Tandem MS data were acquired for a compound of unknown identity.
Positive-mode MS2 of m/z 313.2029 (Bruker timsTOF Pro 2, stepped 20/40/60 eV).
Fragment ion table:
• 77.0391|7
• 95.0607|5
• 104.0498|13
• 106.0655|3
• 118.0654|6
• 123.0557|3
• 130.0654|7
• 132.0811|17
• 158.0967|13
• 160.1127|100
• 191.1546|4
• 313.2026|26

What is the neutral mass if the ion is [M+H]+? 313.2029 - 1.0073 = 312.1956 Da.
Mass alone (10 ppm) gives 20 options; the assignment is C18H24N4O, error +2.0 ppm, RDBE 9.
Which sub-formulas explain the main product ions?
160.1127 C11H14N+, loss of C7H11N3O
158.0967 C11H12N+, loss of C7H13N3O
132.0811 C9H10N+, loss of C9H15N3O
130.0654 C9H8N+, loss of C9H17N3O
118.0654 C8H8N+, loss of C10H17N3O
104.0498 C7H6N+, loss of C11H19N3O
77.0391 C6H5+, loss of C12H20N4O; phenyl
Observed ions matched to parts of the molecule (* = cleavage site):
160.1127 *C1CCCN(c2ccccc2)C1
158.0967 *C1CCCN(c2ccccc2)C1
77.0391 *c1ccccc1
Solution: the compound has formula C18H24N4O and SMILES CN(C(=O)Cc1ccn(C)n1)C1CCCN(c2ccccc2)C1.
